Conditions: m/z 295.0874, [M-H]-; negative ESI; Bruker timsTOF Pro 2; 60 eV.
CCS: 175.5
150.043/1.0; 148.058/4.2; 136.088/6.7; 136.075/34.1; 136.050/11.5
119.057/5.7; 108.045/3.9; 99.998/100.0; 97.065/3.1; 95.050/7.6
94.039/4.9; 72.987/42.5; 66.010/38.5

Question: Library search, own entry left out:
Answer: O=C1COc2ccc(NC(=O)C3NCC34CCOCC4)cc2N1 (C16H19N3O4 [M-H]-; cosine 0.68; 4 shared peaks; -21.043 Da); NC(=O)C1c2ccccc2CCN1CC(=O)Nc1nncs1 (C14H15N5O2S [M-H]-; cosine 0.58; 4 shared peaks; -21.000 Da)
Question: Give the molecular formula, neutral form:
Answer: C12H16N4O3S
Question: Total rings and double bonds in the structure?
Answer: 7
Question: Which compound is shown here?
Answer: 3-[1-(5-ethylfuran-2-yl)-2-methoxyethyl]-1-(1,3,4-thiadiazol-2-yl)urea
Question: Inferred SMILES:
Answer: CCc1ccc(C(COC)NC(=O)Nc2nncs2)o1
